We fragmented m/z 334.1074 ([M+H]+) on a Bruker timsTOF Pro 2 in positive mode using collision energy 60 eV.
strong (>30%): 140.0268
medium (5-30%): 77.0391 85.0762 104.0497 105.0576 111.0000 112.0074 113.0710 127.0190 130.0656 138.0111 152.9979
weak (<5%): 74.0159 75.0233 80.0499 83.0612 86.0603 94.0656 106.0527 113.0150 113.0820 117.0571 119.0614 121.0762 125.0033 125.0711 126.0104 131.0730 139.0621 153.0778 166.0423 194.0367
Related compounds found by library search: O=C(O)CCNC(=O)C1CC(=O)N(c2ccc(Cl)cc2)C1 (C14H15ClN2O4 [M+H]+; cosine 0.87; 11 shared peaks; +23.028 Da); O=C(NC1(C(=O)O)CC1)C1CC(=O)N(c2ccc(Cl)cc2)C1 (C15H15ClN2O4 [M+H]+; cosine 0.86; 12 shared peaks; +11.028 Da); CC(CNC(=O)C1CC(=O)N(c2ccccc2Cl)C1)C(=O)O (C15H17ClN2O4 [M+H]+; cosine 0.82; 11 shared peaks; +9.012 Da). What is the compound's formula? C15H16ClN5O2. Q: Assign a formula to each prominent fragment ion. 140.0268 C7H7ClN+; 111.0000 C6H4Cl+; 105.0576 C7H7N+. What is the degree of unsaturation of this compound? 10. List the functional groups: amide, lactam, benzene ring, aryl chloride. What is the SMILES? c1cc(Cl)ccc1N1CC(C(=O)Nc2nnn(C)c2C)CC1=O. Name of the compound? 1-(4-chlorophenyl)-N-(1,5-dimethyl-1H-1,2,3-triazol-4-yl)-5-oxopyrrolidine-3-carboxamide.
